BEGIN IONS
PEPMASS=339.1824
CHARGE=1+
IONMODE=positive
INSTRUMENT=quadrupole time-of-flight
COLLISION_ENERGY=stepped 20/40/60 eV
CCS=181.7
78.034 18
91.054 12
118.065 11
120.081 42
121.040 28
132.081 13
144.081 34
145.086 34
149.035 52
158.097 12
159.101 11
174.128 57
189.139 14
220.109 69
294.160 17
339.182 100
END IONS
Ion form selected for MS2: [M+H]+. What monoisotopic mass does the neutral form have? 338.1743. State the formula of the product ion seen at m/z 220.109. C11H14N3O2+. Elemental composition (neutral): C19H22N4O2. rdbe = 11. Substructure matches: amide, aniline nitrogen, benzene ring, pyridine. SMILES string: CCC1CN(C)c2ccccc2CN1C(=O)c1ccc(C(N)=O)nc1.
